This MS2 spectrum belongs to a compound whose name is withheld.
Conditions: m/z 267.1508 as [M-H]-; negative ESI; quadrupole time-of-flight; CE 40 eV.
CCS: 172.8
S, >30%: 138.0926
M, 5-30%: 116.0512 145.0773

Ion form [M-H]-; neutral M computed as 267.1508 + 1.0073 = 268.1581.
Within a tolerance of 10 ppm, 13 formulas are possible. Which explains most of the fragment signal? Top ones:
C17H20N2O +1.9 ppm, 100%
C14H21FN2O2 -2.3 ppm, 100%
C7H18F2N8O +3.4 ppm, 100%
C10H17FN8 +7.7 ppm, 100%
C17H20N2O and C10H17FN8 explain the fragments about equally well. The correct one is C17H20N2O (+1.9 ppm, RDBE 9).
Here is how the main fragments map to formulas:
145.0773 C9H9N2-, loss of C8H10O
138.0926 C8H12NO-, loss of C9H7N
116.0512 C8H6N-, loss of C9H13NO
Matched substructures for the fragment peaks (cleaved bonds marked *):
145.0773 *NCc1cc2ccccc2[nH]1
138.0926 *NC(=O)C1CC2CCC1C2
116.0512 *c1cc2ccccc2[nH]1
With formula C17H20N2O, the structure that explains the spectrum is c1c(CNC(=O)C2CC3CCC2C3)[nH]c2ccccc12.
FYI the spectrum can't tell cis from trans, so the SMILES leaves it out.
